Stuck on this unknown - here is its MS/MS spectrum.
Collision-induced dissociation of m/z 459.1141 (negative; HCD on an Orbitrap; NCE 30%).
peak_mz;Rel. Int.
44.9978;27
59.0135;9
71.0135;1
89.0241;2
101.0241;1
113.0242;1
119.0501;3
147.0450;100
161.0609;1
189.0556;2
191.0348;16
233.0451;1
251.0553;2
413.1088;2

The [M+HCOO]- assignment implies a neutral mass of 459.1141 - 44.9982 = 414.1159 Da.
Against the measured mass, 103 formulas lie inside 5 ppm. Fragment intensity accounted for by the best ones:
C12H15FN10O6 -0.3 ppm, 100%
C18H22O11 -0.8 ppm, 100%
C13H19N8O6P -1.5 ppm, 100%
Candidate C18H22O11 preferred (-0.8 ppm, RDBE 8); candidates such as C12H15FN10O6 achieve the same coverage only with more heteroatom kinds.
Breaking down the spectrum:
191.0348 C10H7O4-, loss of C9H16O9
147.0450 C9H7O2-, loss of C10H16O11
59.0135 C2H3O2-, loss of C17H20O11; acetate or sugar cross-ring ion
44.9978 CHO2-, loss of C18H22O11
Confirmed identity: Asperuloside, C18H22O11, CC(=O)OCC1=CC2OC(=O)C3=COC(OC4OC(CO)C(O)C(O)C4O)C1C32
Assign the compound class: Organic oxygen compounds > Organooxygen compounds > Carbohydrates and carbohydrate conjugates
